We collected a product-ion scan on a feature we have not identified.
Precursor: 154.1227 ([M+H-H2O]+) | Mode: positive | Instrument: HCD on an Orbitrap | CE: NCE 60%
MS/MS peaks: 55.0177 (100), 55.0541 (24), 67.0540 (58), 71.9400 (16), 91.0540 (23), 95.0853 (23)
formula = C9H17NO2
groups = carboxylic acid; primary amine
name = gabapentin
smiles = NCC1(CC(=O)O)CCCCC1
